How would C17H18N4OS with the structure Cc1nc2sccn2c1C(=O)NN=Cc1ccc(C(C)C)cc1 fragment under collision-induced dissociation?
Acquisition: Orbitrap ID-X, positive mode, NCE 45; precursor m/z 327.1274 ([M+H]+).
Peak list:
Ion m/z,abundance
182.0383,0.11
181.0305,0.08
180.0227,0.08
165.0117,0.04
164.0276,0.02
152.0275,0.03
139.0322,1.00
138.0245,0.08
137.0167,0.09
125.0165,0.03
95.0600,0.02
